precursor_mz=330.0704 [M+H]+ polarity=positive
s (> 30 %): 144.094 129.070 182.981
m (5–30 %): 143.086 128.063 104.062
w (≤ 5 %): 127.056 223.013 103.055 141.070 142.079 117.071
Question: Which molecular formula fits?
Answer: C14H20BrNO3
Question: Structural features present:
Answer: amide; alcohol; methoxy; benzene ring; aryl bromide
Question: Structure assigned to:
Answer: N-{2-[(3-bromo-2-methylphenyl)methyl]-3-hydroxypropyl}-2-methoxyacetamide
Question: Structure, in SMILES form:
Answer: c1(CC(CO)CNC(=O)COC)cccc(Br)c1C
Question: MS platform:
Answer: Bruker timsTOF Pro 2
Question: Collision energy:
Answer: 40 eV
Question: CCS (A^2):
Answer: 164.2
